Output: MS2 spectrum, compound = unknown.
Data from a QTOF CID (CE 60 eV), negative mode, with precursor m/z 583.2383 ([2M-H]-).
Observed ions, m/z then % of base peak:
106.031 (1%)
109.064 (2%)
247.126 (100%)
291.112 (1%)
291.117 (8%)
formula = C15H17FN2O3
smiles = Cc1ncc(C(=O)O)cc1C(=O)N1CC2CCC2(CF)C1
